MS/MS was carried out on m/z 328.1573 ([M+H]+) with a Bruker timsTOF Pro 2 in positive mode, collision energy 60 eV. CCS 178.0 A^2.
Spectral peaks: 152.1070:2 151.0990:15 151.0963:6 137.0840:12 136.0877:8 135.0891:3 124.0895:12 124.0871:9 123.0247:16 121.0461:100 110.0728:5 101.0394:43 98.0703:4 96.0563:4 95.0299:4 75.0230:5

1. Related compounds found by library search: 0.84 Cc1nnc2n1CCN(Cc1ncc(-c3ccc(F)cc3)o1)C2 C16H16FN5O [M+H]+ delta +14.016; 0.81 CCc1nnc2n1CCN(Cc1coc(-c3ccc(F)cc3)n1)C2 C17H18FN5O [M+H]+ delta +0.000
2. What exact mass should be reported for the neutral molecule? 327.1495
3. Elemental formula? C17H18FN5O
4. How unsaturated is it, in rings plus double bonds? 11
5. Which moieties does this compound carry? tertiary amine; benzene ring; aryl fluoride
6. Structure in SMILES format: CCc1nnc2n1CCN(Cc1ncc(-c3ccc(F)cc3)o1)C2
7. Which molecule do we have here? 2-({3-ethyl-5H,6H,7H,8H-[1,2,4]triazolo[4,3-a]pyrazin-7-yl}methyl)-5-(4-fluorophenyl)-1,3-oxazole
